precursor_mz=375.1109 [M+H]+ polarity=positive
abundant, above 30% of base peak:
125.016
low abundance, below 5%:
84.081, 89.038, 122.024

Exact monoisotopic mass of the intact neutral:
374.1033
Possible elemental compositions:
C19H19ClN2O4 (+0.8 ppm), C14H22ClF3N2O2S (-1.7 ppm), C14H25ClFO6P (-6.7 ppm); 142 CHNOPSFCl formulas within 10 ppm
Composition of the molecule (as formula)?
C19H19ClN2O4
Which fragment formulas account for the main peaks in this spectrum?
125.016 C7H6Cl+; 122.024 C6H4NO2+
Can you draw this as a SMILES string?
O=C(NC1(C(=O)O)CCCC1)c1ccc(=O)n(Cc2ccccc2Cl)c1
MS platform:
Bruker timsTOF Pro 2
Collision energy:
40 eV
Collision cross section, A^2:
188.6
